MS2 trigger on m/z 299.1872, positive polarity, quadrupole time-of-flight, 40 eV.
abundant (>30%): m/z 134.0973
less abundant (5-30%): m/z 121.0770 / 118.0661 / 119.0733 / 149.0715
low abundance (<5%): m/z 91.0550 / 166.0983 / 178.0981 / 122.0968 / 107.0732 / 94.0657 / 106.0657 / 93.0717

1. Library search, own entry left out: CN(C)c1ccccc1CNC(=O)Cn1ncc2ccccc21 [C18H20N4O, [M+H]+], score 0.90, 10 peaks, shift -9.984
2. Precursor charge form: [M+H]+
3. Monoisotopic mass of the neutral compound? 298.1794
4. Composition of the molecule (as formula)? C17H22N4O
5. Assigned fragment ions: 149.0715 C8H9N2O+, 134.0973 C9H12N+, 121.0770 C7H9N2+, 119.0733 C8H9N+, 118.0661 C8H8N+
6. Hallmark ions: 91.0550 = benzyl/tropylium
7. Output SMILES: CN(C)c1ccccc1CNC(=O)C1CCn2cncc2C1
8. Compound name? N-{[2-(dimethylamino)phenyl]methyl}-5H,6H,7H,8H-imidazo[1,5-a]pyridine-7-carboxamide
